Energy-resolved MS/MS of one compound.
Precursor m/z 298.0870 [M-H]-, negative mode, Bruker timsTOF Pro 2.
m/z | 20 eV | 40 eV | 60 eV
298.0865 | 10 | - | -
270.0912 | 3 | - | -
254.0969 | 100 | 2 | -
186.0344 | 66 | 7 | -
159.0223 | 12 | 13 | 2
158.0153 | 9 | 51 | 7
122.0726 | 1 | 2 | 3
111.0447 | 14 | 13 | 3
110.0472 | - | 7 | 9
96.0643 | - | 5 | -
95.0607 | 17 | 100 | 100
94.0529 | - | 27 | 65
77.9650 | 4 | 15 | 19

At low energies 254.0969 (C11H16N3O2S-) dominates the spectrum; 95.0607 (C5H7N2-) does so at high energies.
Identify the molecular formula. C12H17N3O4S. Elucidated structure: Cc1n[nH]c(C)c1S(=O)(=O)N1CC2(CCC2)C1C(=O)O.
